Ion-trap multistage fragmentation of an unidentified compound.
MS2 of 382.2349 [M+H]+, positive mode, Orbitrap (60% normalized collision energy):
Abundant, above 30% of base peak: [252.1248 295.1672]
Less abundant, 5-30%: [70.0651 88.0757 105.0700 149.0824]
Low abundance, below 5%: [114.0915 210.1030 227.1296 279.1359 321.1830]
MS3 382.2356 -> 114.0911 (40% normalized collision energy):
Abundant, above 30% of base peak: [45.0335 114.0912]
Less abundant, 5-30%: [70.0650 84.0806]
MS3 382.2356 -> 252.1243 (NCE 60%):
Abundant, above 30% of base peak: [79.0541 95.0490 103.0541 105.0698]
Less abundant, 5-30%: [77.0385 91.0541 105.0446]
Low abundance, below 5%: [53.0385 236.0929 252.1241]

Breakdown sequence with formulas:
C20H28N7O+ -(C14H16N6)-> C6H12NO+
C20H28N7O+ -(C6H14N2O)-> C14H14N5+
{"formula": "C20H27N7O", "smiles": "Cc1ccc(Nc2nc(N3CCN(CCO)CC3)nc3c2cnn3C)cc1C"}
